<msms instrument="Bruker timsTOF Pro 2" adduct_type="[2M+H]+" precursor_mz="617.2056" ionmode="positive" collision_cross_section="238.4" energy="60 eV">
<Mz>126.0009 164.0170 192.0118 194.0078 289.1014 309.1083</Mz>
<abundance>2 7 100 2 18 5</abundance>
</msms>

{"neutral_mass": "308.0995", "formula": "C15H17FN2O2S", "smiles": "Cc1nc(-c2cc(C(=O)N3CCCC(C)(F)C3)co2)cs1", "name": "3-fluoro-3-methyl-1-[5-(2-methyl-1,3-thiazol-4-yl)furan-3-carbonyl]piperidine"}
